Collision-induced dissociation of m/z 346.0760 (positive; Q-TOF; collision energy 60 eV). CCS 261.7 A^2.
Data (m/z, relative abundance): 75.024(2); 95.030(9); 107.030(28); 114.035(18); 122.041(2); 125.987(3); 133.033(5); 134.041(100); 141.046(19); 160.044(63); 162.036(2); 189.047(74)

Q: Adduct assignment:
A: [M+H]+
Q: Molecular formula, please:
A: C17H13ClFN3O2
Q: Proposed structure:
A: COc1ccc(Cl)c(NC(=O)c2ccn(-c3cccc(F)c3)n2)c1
